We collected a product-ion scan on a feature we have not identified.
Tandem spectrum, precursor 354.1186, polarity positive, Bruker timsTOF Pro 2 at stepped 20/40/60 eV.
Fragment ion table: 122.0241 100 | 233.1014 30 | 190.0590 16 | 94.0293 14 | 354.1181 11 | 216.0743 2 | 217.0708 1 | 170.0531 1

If [M+H]+ is correct, the neutral compound is 354.1186 - 1.0073 = 353.1113 Da.
Filtering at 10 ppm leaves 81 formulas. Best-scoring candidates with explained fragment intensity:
C11H16N9O3P -0.1 ppm, 100%
C12H15F4N5O3 +0.6 ppm, 100%
C12H16ClN9O2 -0.6 ppm, 100%
C15H14F3N5O2 +3.9 ppm, 100%
C15H14F3N5O2 and C11H16N9O3P explain the fragments about equally well. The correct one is C15H14F3N5O2 (+3.9 ppm, RDBE 10).
Product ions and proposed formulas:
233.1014 C9H12F3N4+, loss of C6H3NO2
190.0590 C7H7F3N3+, loss of C8H8N2O2
122.0241 C6H4NO2+, loss of C9H11F3N4
94.0293 C5H4NO+, loss of C10H11F3N4O
The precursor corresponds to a C15H14F3N5O2 species with structure O=C(c1ccc(=O)[nH]c1)N1CCN(c2nccc(C(F)(F)F)n2)CC1.
